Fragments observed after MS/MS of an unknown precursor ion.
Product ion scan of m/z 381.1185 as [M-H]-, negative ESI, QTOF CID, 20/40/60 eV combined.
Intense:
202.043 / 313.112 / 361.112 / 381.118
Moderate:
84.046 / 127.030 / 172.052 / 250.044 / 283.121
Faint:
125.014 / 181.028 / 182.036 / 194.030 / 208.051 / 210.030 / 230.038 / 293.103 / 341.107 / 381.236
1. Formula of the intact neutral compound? C17H17F3N4O3
2. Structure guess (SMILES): O=C(c1ccc2[nH]c(=O)n(CC(F)(F)F)c2c1)N1CC(N2CCCC2=O)C1
3. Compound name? 6-[3-(2-oxopyrrolidin-1-yl)azetidine-1-carbonyl]-1-(2,2,2-trifluoroethyl)-2,3-dihydro-1H-1,3-benzodiazol-2-one
